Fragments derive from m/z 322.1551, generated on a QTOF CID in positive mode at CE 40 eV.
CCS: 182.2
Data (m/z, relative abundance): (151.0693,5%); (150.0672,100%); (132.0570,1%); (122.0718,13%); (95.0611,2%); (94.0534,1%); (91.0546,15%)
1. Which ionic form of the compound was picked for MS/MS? [M+H]+
2. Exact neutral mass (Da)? 321.1477
3. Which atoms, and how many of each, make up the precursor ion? C19H20N3O2+
4. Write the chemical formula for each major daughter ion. 150.0672 C7H8N3O+, 122.0718 C6H8N3+, 91.0546 C7H7+
5. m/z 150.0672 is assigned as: C7H8N3O+
6. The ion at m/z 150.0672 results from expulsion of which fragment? C12H12O
7. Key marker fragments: 91.0546 = benzyl/tropylium
8. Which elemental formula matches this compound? C19H19N3O2
9. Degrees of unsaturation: 12
10. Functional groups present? amide, lactam, benzene ring, pyridine
11. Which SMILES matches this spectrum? N1(C(=O)CC2CC(c3ccccc3)C2)CC(=O)Nc2cnccc21
